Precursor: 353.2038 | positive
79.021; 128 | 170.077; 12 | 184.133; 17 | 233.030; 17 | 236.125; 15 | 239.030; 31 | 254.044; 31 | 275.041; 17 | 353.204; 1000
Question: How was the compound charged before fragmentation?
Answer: [M+H]+
Question: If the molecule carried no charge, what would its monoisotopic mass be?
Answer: 352.1962
Question: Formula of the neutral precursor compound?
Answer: C19H26F2N2O2
Question: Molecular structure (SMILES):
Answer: CCN1CC2(CCN(CCc3cc(F)ccc3F)CC2)OC(C)C1=O
Question: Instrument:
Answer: Orbitrap ID-X
Question: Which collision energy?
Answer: NCE 20%
